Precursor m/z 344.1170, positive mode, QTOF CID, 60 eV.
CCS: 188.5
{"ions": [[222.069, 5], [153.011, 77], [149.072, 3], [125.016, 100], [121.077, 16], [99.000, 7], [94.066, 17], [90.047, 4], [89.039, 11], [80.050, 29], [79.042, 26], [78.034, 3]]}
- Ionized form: [M+H]+
- Predicted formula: C18H18ClN3O2
- Output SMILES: Cc1cc(Cl)ccc1C(=O)N1CCN(C(=O)c2ccncc2)CC1
